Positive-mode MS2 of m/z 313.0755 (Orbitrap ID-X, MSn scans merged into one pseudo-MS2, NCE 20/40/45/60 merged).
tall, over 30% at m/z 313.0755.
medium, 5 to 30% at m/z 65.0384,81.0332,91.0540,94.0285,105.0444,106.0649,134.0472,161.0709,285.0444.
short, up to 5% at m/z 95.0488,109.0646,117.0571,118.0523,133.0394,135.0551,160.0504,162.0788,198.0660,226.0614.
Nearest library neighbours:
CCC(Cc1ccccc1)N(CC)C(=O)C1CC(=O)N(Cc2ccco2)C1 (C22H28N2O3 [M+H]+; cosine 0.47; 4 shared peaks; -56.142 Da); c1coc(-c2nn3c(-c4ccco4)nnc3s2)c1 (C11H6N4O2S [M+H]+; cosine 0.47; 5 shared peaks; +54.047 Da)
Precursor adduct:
[M+H]+
Uncharged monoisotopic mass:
312.0681
Which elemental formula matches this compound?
C15H12N4O2S
Annotate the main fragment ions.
285.0444 C13H9N4O2S+; 109.0646 C7H9O+; 91.0540 C7H7+; 65.0384 C5H5+
Which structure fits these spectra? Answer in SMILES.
CCOc1cccc(-c2nn3c(-c4ccco4)nnc3s2)c1
